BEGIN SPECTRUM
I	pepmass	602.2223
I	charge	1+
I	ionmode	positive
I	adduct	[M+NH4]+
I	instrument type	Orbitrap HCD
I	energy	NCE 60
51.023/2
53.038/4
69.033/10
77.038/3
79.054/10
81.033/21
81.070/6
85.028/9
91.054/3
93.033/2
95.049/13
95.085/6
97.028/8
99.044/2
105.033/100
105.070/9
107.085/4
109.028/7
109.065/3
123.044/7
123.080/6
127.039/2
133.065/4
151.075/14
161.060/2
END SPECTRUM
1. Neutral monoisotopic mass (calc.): 584.1894
2. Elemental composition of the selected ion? C30H36NO12+
3. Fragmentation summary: 151.075 C9H11O2+; 105.070 C8H9+; 105.033 C7H5O+; 95.049 C6H7O+; 85.028 C4H5O2+; 81.033 C5H5O+; 79.054 C6H7+; 69.033 C4H5O+
4. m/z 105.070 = C8H9+
5. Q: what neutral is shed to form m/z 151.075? C21H25NO10
6. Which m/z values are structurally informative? 105.033 = benzoyl
7. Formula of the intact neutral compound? C30H32O12
8. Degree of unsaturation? 15
9. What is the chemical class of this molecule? Terpene glycosides
10. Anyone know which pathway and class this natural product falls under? Terpenoids / Monoterpenoids
11. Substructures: ester, alcohol, glycoside, benzene ring
12. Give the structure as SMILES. CC12CC3(O)OC(O1)C1(COC(=O)c4ccccc4)C3CC21OC1OC(COC(=O)c2ccccc2)C(O)C(O)C1O
13. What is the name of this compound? Benzoylpaeoniflorin
